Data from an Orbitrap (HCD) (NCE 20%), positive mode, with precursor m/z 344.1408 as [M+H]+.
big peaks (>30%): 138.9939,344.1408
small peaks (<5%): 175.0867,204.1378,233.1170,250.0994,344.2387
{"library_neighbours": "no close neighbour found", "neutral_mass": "343.1339", "candidate_formulas": "C20H22ClNO2 (-1.1 ppm), C10H19F6N3O3 (+1.3 ppm), C15H19F2N3O4 (-2.4 ppm); 29 CHNOPSFCl formulas within 5 ppm", "formula": "C20H22ClNO2", "precursor_ion": "C20H23ClNO2+", "fragments": "138.9939 C7H4ClO+", "rdbe": "10", "smiles": "O=C(c1ccc(Cl)cc1)N1CCC(CCOc2ccccc2)CC1"}
